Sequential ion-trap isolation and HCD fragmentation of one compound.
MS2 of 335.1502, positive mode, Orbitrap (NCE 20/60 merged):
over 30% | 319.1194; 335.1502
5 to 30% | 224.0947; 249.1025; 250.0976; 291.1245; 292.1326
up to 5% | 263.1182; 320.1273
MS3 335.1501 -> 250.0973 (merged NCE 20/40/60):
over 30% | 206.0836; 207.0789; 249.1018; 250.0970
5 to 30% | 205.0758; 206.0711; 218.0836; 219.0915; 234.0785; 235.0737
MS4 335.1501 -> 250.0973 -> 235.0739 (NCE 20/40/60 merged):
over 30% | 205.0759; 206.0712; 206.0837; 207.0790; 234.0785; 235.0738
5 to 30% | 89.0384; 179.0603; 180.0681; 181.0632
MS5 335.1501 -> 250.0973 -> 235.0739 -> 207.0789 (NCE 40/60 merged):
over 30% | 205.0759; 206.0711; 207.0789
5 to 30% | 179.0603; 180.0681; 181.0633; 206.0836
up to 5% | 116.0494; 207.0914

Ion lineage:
C19H19N4O2+ -(C4H7NO)-> C15H12N3O+ -(CH3)-> C14H9N3O+ -(CO)-> C13H9N3+
Precursor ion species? [M+H]+
Which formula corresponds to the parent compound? C19H18N4O2
Chemical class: Phenylbenzimidazoles
Connectivity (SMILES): COc1ccc(-c2nc3ccc(C4=NNC(=O)CC4C)cc3[nH]2)cc1
What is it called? pimobendan
